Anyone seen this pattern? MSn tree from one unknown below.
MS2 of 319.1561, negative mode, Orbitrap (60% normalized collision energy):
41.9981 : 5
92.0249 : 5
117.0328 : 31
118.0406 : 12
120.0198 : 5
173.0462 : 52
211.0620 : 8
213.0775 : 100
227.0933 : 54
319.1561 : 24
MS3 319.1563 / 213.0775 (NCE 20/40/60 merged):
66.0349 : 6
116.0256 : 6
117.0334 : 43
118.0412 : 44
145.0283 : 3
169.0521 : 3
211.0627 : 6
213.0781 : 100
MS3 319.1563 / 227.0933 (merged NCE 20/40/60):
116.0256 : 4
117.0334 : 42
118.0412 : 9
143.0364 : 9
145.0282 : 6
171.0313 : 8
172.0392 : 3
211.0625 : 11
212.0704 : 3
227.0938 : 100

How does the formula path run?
C19H19N4O-, minus C8H10 gives C11H9N4O-
C19H19N4O-, minus C7H8 gives C12H11N4O-
Which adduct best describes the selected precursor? [M-H]-
Assigned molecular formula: C19H20N4O
Annotation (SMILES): c1c(C(=O)N2CCC(c3ccccc3)C(C)C2)cnc2nc[nH]c12
